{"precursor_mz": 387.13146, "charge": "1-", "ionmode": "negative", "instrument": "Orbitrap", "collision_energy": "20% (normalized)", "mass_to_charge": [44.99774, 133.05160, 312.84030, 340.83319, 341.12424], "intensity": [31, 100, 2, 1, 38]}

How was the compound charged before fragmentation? [M+HCOO]-
Calculated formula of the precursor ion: C18H19N4O6-
What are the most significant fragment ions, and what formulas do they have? 341.12424 C17H17N4O4-, 133.05160 C6H5N4-
MolecularFormula: C17H18N4O4
Groups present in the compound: alcohol; aniline nitrogen; benzene ring; pyrimidine
What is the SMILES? c1(C(O)C2OC(n3ccc4c(N)ncnc43)C(O)C2O)ccccc1
